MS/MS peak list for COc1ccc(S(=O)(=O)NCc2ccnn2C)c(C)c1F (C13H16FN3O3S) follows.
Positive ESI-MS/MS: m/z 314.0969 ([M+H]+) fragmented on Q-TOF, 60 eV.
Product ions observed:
STRONG (30-100%)	83.061,95.061,96.056,110.072
MEDIUM (5-30%)	81.045,82.053,96.037,109.046,124.033,139.056
WEAK (0-5%)	77.039,83.030,91.056,93.046,105.034,123.024,155.051
Collision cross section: 170.9
